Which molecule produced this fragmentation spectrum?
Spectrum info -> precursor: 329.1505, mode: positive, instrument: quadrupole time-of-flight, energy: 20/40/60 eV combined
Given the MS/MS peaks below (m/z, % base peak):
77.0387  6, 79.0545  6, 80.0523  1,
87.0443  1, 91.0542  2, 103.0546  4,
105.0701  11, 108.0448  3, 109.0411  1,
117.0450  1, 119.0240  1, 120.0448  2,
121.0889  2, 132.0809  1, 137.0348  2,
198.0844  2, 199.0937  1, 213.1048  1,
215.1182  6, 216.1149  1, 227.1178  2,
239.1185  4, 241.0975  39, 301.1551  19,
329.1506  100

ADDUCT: [M+H]+
FORMULA: C18H20N2O4
SMILES: Cc1ccc(Oc2ccc(NC(=O)C3COCCO3)cn2)cc1C
